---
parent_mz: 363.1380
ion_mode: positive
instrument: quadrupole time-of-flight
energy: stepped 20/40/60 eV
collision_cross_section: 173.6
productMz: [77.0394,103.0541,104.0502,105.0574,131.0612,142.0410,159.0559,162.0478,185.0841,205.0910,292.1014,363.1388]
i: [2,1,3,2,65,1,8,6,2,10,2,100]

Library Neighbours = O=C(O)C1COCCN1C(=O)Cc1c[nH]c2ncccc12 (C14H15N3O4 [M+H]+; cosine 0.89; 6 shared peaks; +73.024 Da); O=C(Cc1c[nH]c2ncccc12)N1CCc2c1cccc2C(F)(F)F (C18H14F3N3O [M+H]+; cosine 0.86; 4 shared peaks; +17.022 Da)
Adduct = [M+H]+
Neutral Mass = 362.1303
Candidate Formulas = C16H16F2N6O2 (+1.2 ppm), C14H26F3O3PS (+4.1 ppm), C17H25Cl2FN2O (-5.7 ppm), C11H22F3N4O4P (-6.5 ppm), C9H21F2N6O5P (+7.8 ppm); 105 CHNOPSFCl formulas within 10 ppm
Formula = C16H16F2N6O2
Precursor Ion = C16H17F2N6O2+
Smiles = O=C(Cc1ccc2[nH]ncc2c1)N1CCn2c(nn(CC(F)F)c2=O)C1
Name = 2-(2,2-difluoroethyl)-7-[2-(1H-indazol-5-yl)acetyl]-2H,3H,5H,6H,7H,8H-[1,2,4]triazolo[4,3-a]pyrazin-3-one
